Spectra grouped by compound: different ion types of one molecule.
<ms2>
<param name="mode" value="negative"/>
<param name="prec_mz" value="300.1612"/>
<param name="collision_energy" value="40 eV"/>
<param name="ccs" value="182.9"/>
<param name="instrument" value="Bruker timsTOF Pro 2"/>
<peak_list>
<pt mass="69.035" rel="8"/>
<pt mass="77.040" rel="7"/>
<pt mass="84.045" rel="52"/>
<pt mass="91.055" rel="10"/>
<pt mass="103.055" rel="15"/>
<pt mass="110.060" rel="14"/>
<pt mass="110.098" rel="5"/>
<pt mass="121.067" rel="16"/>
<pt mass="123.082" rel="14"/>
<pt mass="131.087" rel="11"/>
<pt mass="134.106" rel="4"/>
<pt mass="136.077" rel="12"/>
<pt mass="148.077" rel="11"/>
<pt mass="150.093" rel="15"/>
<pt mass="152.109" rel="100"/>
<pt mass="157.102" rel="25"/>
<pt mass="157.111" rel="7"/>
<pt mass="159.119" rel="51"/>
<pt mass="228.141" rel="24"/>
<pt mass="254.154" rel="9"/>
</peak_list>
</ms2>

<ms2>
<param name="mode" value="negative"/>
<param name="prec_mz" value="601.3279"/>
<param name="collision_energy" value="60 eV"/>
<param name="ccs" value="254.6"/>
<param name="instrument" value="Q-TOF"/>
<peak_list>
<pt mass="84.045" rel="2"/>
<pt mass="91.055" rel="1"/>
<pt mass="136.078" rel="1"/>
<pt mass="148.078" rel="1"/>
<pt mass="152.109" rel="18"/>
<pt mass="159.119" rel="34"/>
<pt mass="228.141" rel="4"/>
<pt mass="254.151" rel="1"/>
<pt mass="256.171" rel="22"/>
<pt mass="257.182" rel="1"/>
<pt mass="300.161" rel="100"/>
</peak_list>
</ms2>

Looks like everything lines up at 301.1685 from 300.1612 as [M-H]-; 301.1676 from 601.3279 as [2M-H]- neutral.
formula: C18H23NO3
fragments: from the [M-H]- precursor, 228.141 C15H18NO-, 159.119 C12H15-, 157.102 C12H13-, 152.109 C9H14NO-, 84.045 C4H6NO-
smiles: O=C(O)CC(c1ccccc1)C1CCN(C(=O)C2CC2)CC1
